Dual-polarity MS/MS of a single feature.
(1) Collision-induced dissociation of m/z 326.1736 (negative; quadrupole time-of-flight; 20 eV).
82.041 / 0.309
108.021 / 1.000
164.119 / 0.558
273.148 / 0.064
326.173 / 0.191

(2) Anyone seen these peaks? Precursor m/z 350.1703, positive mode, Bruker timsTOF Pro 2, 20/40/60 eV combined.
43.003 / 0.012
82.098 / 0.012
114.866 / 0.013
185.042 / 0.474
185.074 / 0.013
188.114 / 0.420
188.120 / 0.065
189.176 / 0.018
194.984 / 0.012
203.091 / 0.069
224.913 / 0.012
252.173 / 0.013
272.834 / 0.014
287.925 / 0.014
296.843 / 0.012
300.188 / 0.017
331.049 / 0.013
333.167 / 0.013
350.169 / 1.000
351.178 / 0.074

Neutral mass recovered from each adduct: 327.1809 from 326.1736 as [M-H]-, 327.1811 from 350.1703 as [M+Na]+.
FORMULA: C16H21N7O
FRAGMENTS: from the [M+Na]+ precursor, 203.091 C8H12N4NaO+; 188.114 C9H15N3Na+; 185.042 C7H6N4NaO+
SMILES: Cn1nc(C2CCCC2)cc1NC(=O)Nc1ccn(CCC#N)n1
